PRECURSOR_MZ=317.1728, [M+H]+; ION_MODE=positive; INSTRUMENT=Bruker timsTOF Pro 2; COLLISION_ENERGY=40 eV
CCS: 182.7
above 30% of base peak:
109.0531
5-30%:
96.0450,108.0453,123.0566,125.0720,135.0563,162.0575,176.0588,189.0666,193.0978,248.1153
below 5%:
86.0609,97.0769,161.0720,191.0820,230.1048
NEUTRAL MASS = 316.1648
PRECURSOR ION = C15H21N6O2+
FRAGMENTS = 125.0720 C6H9N2O+; 109.0531 C4H5N4+; 108.0453 C6H6NO+
FORMULA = C15H20N6O2
RDBE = 9
GROUPS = amide; secondary amine; pyridine; pyrrolidine
SMILES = Cc1c(C(=O)NCc2cc(OC3CCNC3)ccn2)nnn1C
